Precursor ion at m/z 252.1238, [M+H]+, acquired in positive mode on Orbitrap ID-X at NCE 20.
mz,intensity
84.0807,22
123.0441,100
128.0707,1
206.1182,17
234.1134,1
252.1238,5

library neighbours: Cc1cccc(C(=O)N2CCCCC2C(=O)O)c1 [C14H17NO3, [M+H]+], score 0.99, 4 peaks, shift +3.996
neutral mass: 251.1158
formula: C13H17NO4
smiles: Cc1cc(C)c(C(=O)N2CCCCC2C(=O)O)o1
